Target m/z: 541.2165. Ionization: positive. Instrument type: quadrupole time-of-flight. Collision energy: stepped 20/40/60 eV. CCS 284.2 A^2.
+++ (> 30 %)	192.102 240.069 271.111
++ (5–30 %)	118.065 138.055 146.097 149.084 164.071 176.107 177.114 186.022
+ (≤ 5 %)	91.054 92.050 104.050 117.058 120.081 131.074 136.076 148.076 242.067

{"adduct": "[2M+H]+", "neutral_mass": "270.1038", "formula": "C12H18N2O3S", "precursor_ion": "C24H37N4O6S2+", "fragments": "240.069 C11H14NO3S+; 176.107 C11H14NO+; 146.097 C10H12N+", "smiles": "O(C)c1cc(NC2CCC2)ccc1S(=O)(=O)NC"}
